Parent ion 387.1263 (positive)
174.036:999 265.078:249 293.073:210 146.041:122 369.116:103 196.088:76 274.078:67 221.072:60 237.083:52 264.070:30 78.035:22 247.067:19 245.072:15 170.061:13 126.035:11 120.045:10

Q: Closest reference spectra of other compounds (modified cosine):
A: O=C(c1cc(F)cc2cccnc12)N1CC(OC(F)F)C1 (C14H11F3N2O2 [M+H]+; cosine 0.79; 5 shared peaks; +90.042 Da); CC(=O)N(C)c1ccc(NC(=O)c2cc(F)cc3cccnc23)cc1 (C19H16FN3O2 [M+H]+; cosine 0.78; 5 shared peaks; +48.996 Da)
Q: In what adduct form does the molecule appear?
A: [M+H]+
Q: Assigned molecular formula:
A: C22H15FN4O2
Q: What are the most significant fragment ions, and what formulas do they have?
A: 369.116 C22H14FN4O+, 293.073 C17H10FN2O2+, 265.078 C16H10FN2O+, 264.070 C16H9FN2O+, 237.083 C15H10FN2+, 174.036 C10H5FNO+, 146.041 C9H5FN+
Q: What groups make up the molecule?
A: amide, benzene ring, pyridine, aryl fluoride
Q: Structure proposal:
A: O=C(Nc1ccccn1)c1cccc(NC(=O)c2cc(F)cc3cccnc23)c1
Q: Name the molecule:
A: 6-fluoro-N-{3-[(pyridin-2-yl)carbamoyl]phenyl}quinoline-8-carboxamide
Q: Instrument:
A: Bruker timsTOF Pro 2
Q: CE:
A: 40 eV
Q: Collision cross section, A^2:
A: 194.9
